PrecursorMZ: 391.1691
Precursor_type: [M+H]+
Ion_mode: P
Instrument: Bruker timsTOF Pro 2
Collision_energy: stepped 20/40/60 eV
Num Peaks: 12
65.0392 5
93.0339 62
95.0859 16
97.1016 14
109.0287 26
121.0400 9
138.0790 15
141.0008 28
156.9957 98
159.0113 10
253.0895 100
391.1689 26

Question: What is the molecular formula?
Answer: C20H26N2O4S
Question: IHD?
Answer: 9
Question: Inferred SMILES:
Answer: Cc1noc(C2CC2)c1NS(=O)(=O)c1ccc(OCC2CCCCC2)cc1
